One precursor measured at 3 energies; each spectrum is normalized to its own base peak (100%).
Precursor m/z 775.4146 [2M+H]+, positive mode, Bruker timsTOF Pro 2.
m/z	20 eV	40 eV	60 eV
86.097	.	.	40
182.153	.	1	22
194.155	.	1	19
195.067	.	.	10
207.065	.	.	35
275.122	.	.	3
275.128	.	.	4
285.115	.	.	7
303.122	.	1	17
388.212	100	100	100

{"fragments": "388.212 C22H30NO5+; 303.122 C17H19O5+; 207.065 C11H11O4+; 195.067 C10H11O4+; 194.155 C12H20NO+; 182.153 C11H20NO+; 86.097 C5H12N+", "formula": "C22H29NO5", "smiles": "COc1c(C)c2c(c(O)c1CC=C(C)CCC(=O)N1CCCCC1)C(=O)OC2"}
